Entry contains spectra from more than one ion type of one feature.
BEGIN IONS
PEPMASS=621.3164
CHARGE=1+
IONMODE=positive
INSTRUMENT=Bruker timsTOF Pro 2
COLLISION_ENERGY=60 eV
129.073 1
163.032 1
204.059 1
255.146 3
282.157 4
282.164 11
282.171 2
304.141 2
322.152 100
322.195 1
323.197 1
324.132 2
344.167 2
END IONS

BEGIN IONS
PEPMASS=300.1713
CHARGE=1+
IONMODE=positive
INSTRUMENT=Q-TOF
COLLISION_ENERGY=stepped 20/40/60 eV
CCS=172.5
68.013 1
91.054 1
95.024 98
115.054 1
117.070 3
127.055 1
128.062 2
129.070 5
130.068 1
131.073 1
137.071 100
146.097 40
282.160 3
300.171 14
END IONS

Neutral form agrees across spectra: 299.1636 from 621.3164 as [2M+Na]+; 299.1640 from 300.1713 as [M+H]+.
Formula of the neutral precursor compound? C17H21N3O2. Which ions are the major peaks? from the [2M+Na]+ precursor, 322.152 C17H21N3NaO2+. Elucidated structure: CCCn1cc(C(=O)N2CCc3ccccc3C2CO)cn1.
